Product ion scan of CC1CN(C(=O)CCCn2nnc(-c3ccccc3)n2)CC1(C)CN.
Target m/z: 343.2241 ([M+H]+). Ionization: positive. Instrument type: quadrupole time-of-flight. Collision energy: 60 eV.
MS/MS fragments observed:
strong (>30%): 197.1658 187.0875 98.0609 152.1078
medium (5-30%): 112.1129 98.0970 110.0974 130.0660
